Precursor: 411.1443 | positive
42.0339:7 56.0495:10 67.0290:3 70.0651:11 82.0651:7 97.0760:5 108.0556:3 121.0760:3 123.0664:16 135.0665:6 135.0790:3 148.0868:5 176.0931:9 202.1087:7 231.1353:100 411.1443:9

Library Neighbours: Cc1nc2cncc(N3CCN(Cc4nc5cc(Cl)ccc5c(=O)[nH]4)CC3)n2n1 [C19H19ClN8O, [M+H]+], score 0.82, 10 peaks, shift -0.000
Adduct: [M+H]+
Candidate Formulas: C19H19ClN8O (0.0 ppm), C13H29ClFN2O7P (-3.6 ppm), C17H24ClN6O2P (-4.1 ppm); 100 CHNOPSFCl formulas within 5 ppm
Formula: C19H19ClN8O
Precursor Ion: C19H20ClN8O+
Fragments: 231.1353 C11H15N6+; 176.0931 C8H10N5+; 70.0651 C4H8N+; 56.0495 C3H6N+; 42.0339 C2H4N+
Smiles: Cc1nc2cncc(N3CCN(Cc4nc5ccc(Cl)cc5c(=O)[nH]4)CC3)n2n1
Instrument: Orbitrap ID-X, MSn scans merged into one pseudo-MS2
Collision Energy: stepped or merged NCE 20/30/40/60
